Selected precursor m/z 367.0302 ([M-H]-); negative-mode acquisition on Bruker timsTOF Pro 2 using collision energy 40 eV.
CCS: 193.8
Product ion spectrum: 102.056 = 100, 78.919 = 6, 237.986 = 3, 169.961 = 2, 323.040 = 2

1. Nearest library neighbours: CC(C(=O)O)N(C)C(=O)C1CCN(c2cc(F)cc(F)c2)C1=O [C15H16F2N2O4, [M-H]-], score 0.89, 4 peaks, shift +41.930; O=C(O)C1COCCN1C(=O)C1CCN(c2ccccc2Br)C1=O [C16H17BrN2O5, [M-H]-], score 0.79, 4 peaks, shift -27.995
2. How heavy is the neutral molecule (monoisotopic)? 368.0372
3. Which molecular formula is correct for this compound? C15H17BrN2O4
4. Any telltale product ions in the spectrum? 78.919 = bromide
5. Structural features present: carboxylic acid; amide; lactam; benzene ring; aryl bromide
6. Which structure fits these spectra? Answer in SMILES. c1(Br)cccc(N2CCC(C(=O)N(C)C(C)C(=O)O)C2=O)c1
7. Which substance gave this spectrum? 2-{1-[1-(3-bromophenyl)-2-oxopyrrolidin-3-yl]-N-methylformamido}propanoic acid
